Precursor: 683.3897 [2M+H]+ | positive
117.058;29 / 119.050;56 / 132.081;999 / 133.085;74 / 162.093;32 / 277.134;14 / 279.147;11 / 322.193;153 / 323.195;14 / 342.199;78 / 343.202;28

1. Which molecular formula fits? C20H24FN3O
2. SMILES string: CN(C)C(=O)c1cccc(CN2CCC(F)(c3ccccn3)CC2)c1
3. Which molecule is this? 3-{[4-fluoro-4-(pyridin-2-yl)piperidin-1-yl]methyl}-N,N-dimethylbenzamide
4. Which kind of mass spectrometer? Bruker timsTOF Pro 2
5. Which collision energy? 60 eV
6. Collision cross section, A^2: 251.9
